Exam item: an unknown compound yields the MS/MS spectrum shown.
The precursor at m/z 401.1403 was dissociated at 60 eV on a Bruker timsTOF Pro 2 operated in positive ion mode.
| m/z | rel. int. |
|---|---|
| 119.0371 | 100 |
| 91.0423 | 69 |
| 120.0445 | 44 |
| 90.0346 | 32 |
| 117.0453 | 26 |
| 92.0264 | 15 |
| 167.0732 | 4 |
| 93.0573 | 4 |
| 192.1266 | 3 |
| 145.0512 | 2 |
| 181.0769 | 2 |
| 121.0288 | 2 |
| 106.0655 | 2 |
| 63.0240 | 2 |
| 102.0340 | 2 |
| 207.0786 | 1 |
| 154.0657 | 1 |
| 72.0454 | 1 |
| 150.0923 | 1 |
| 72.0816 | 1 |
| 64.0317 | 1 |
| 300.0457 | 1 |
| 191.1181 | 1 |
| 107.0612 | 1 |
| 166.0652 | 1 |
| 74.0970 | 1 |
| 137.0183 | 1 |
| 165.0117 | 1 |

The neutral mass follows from [M+H]+ as 401.1403 - 1.0073 = 400.1330 Da.
Formula: C18H20N6O3S, +3.2 ppm, RDBE 12 (one of 163 candidates at 10 ppm).
Product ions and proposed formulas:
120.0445 C7H6NO+, loss of C11H15N5O2S
93.0573 C6H7N+, loss of C12H14N5O3S
91.0423 C6H5N+, loss of C12H16N5O3S
90.0346 C6H4N+, loss of C12H17N5O3S
Which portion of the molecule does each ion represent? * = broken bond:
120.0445 *Nc1ccc(C(*)=O)cc1
93.0573 *Nc1ccc(*)cc1
91.0423 *Nc1ccc(*)cc1
90.0346 *Nc1ccc(*)cc1
The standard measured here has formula C18H20N6O3S and structure CCN(CC)C(=O)c1ccc(NS(=O)(=O)c2cccc(-n3cnnn3)c2)cc1.
Remember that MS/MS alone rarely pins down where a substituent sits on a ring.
